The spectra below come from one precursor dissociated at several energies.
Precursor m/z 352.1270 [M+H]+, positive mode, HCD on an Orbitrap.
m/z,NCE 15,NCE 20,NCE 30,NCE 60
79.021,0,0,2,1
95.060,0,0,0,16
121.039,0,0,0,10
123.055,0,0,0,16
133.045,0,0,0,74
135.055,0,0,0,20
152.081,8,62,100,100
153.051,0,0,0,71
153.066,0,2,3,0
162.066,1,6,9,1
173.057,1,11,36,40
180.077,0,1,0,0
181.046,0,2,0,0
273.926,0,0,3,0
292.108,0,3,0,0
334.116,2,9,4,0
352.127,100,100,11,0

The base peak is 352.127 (C17H17F3N3O2+) when the collision energy is low and 152.081 (C7H10N3O+) when it is high.
FORMULA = C17H16F3N3O2
NAME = N-methyl-6-{2-[4-(trifluoromethyl)phenyl]propanamido}pyridine-3-carboxamide
SMILES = CNC(=O)c1ccc(NC(=O)C(C)c2ccc(C(F)(F)F)cc2)nc1
